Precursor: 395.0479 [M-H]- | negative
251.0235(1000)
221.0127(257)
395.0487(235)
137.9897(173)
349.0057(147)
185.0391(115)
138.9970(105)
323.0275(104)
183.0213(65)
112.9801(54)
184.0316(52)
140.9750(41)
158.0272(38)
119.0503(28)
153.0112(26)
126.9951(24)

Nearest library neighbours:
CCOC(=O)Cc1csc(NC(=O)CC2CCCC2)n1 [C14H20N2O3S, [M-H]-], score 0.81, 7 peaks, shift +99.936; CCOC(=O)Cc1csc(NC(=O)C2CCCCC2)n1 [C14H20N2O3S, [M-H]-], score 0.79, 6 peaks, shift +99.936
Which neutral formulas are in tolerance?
C17H17ClN2O5S (+1.3 ppm), C19H18Cl2O5 (+5.2 ppm), C13H13ClN8O3S (+8.1 ppm), C11H15ClFN6O5P (+9.5 ppm); 229 CHNOPSFCl formulas within 10 ppm
So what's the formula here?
C17H17ClN2O5S
Which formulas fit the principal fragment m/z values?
349.0057 C15H10ClN2O4S-; 323.0275 C14H12ClN2O3S-; 185.0391 C7H9N2O2S-; 183.0213 C9H8ClO2-; 140.9750 C6H2ClO2-; 138.9970 C5H3N2OS-; 137.9897 C5H2N2OS-; 112.9801 C5H2ClO-
Translate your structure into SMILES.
CCOC(=O)Cc1csc(NC(=O)c2cc(Cl)c3c(c2)OCCCO3)n1
Instrument:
Bruker timsTOF Pro 2
Which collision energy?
40 eV
Collision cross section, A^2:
199.8
